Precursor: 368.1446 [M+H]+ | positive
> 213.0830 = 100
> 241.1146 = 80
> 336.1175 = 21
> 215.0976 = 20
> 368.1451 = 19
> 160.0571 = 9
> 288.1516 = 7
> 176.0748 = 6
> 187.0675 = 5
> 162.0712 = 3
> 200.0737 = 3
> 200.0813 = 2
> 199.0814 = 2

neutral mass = 367.1366
formula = C17H22FN3O3S
fragments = 336.1175 C16H19FN3O2S+, 288.1516 C16H19FN3O+, 241.1146 C15H14FN2+, 215.0976 C13H12FN2+, 213.0830 C13H10FN2+, 187.0675 C11H8FN2+, 162.0712 C10H9FN+, 160.0571 C10H7FN+
smiles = COCc1cc(N2CCC(NS(C)(=O)=O)CC2)c2cc(F)ccc2n1
instrument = Bruker timsTOF Pro 2
collision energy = 40 eV
ccs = 186.4
